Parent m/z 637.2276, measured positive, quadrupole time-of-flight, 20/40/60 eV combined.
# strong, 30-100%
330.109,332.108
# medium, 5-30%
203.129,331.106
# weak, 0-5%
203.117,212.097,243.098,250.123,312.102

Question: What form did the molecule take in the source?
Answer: [2M+Na]+
Question: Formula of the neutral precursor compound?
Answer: C14H18ClN5O
Question: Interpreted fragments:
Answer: 330.109 C14H18ClN5NaO+; 203.129 C11H15N4+
Question: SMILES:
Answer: CCN1CCN(C(=O)c2cc(Cl)c[nH]2)CC1c1ncc[nH]1
